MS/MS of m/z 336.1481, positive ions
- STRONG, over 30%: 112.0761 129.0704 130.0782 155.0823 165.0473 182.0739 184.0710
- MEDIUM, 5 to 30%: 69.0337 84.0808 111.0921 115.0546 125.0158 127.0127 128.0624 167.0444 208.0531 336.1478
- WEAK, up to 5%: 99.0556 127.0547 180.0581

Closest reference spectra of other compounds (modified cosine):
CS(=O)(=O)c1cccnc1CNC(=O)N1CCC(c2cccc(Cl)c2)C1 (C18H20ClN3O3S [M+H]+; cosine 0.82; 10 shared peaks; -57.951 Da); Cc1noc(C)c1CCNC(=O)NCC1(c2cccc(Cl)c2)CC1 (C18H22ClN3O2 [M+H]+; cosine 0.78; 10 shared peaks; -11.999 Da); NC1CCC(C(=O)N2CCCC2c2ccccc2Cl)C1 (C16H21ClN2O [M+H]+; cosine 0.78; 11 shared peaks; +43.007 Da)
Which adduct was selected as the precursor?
[M+H]+
neutral_monoisotopic_mass:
335.1401
Give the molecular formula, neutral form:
C17H22ClN3O2
MS2 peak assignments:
182.0739 C10H13ClN+, 165.0473 C10H10Cl+, 155.0823 C7H11N2O2+, 130.0782 C10H10+, 112.0761 C6H10NO+
What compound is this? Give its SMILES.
O=C1CCCN1CCNC(=O)N1CCCC1c1cccc(Cl)c1
Which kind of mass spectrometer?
Bruker timsTOF Pro 2
CE:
20/40/60 eV combined
CCS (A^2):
179.3
